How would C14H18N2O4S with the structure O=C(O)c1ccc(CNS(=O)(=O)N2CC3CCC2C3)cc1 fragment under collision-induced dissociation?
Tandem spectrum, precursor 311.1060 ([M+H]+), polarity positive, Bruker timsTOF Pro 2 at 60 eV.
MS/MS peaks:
+ below 5%: 89.039,105.034
++ 5-30%: 77.039,79.055,81.070,135.045,150.056
+++ above 30% of base peak: 107.050
